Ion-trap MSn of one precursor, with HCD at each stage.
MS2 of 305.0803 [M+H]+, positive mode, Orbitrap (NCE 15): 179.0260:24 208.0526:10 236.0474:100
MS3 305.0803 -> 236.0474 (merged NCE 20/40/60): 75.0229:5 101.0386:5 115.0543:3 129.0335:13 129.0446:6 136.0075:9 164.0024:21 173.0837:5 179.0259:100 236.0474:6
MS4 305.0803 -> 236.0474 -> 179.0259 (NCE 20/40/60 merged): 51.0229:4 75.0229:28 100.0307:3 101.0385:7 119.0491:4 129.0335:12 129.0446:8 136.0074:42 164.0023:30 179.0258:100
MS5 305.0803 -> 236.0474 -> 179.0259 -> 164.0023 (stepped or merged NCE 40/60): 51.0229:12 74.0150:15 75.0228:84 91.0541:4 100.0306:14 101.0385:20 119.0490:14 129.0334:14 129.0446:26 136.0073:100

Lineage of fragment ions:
C14H14ClN4O2+ -(C2H3N3)-> C12H11ClNO2+ -(C2H3NO)-> C10H8ClO+ -(CH3)-> C9H5ClO+
Q: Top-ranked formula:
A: C14H13ClN4O2
Q: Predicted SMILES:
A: COc1ccc(-c2ccc(CNn3cnnc3)o2)cc1Cl
